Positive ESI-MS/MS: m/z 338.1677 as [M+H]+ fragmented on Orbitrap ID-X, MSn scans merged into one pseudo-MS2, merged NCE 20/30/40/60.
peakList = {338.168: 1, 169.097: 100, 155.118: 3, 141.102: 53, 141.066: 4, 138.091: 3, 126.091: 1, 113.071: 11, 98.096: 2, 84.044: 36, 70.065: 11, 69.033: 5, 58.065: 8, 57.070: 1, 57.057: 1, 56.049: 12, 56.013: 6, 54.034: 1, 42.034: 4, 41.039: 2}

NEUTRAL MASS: 337.1602
CANDIDATE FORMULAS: C9H23ClF3N7O (-0.1 ppm), C17H21F2N3O2 (+0.7 ppm), C19H25ClFNO (-1.3 ppm), C20H20FN3O (+4.1 ppm); 21 CHNOPSFCl formulas within 5 ppm
FORMULA: C17H21F2N3O2
FRAGMENTS: 169.097 C8H13N2O2+, 141.102 C7H13N2O+, 113.071 C5H9N2O+, 84.044 C4H6NO+, 70.065 C4H8N+, 58.065 C3H8N+, 56.049 C3H6N+, 56.013 C2H2NO+
SMILES: CC1(C)NC(=O)N(CCCN2CCCc3cc(F)cc(F)c32)C1=O
